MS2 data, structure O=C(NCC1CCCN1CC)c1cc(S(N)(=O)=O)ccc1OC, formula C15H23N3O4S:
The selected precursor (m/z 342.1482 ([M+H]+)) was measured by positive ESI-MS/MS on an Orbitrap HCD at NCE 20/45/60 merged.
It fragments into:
(56.0493,3) (C3H6N+), (58.0650,20) (C3H8N+), (84.0805,24) (C5H10N+), (98.0962,12) (C6H12N+), (112.1119,100) (C7H14N+), (214.0173,39) (C8H8NO4S+), (342.1483,100) (C15H24N3O4S+)
